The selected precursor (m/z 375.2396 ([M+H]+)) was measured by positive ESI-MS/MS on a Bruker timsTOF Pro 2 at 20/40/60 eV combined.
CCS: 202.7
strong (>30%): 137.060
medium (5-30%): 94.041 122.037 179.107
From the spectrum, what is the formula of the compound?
C20H30N4O3
What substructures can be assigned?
methoxy; tertiary amine; benzene ring; piperazine
Give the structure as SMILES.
CCc1nc(CN2CCN(Cc3ccc(OC(C)C)c(OC)c3)CC2)no1
